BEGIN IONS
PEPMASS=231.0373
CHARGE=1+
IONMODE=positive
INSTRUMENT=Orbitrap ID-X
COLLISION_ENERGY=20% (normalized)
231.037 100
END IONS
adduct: [M+H]+
candidate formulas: C9H5F3N2O2 (-1.3 ppm), C7H10N4OS2 (+1.8 ppm), C5H11ClN2O6 (-2.3 ppm), C12H4F2N2O (+3.7 ppm); 11 CHNOPSFCl formulas within 5 ppm
formula: C9H5F3N2O2
